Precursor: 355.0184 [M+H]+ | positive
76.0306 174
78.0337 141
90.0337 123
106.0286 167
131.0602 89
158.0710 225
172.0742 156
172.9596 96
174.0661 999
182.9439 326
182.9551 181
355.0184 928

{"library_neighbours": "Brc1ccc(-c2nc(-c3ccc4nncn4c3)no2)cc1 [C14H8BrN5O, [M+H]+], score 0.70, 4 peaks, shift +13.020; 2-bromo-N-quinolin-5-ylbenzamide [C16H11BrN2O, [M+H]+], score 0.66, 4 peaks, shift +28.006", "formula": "C16H11BrN4O", "fragments": "172.0742 C9H8N4+, 131.0602 C8H7N2+, 76.0306 C6H4+", "smiles": "c1cc(Br)ccc1-c1nc(-c2ccc3ncn(C)c3c2)no1", "name": "6-[5-(4-BROMOPHENYL)-1,2,4-OXADIAZOL-3-YL]-1-METHYL-1H-1,3-BENZODIAZOLE", "instrument": "Orbitrap ID-X, MSn scans merged into one pseudo-MS2", "collision_energy": "merged NCE 20/40/60"}
